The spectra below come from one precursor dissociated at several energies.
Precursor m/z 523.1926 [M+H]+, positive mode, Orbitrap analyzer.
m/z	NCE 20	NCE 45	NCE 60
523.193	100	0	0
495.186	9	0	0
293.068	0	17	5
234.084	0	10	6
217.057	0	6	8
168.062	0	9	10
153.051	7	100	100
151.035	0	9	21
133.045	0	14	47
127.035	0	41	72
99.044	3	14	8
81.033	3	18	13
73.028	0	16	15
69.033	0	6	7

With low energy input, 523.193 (C23H29F2N6O4S+) is the prominent product ion; with high energy input, 153.051 (C9H7F2+) is.
1. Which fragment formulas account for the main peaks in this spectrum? 168.062 C9H8F2N+; 153.051 C9H7F2+; 151.035 C9H5F2+; 133.045 C9H6F+; 127.035 C7H5F2+; 99.044 C5H7O2+; 81.033 C5H5O+; 73.028 C3H5O2+
2. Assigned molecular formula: C23H28F2N6O4S
3. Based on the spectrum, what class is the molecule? Organoheterocyclic compounds > Triazolopyrimidines
4. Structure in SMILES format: c1c(C2CC2Nc2nc(SCCC)nc3c2nnn3C2CC(OCCO)C(O)C2O)ccc(F)c1F
5. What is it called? Ticagrelor
